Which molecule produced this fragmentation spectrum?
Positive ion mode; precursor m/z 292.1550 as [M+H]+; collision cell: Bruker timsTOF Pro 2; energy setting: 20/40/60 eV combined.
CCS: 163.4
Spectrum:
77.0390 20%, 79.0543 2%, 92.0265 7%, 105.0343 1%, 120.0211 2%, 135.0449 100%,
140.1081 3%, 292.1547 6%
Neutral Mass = 291.1471
Precursor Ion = C16H22NO4+
Fragments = 135.0449 C8H7O2+; 92.0265 C6H4O+; 77.0390 C6H5+
Diagnostic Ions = 135.0449 = methylenedioxybenzyl or methoxybenzoyl, 77.0390 = phenyl
Formula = C16H21NO4
Rdbe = 7
Groups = carboxylic acid, amide, methoxy, benzene ring, piperidine
Smiles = COc1ccccc1C(=O)N1CCCCC1CCC(=O)O
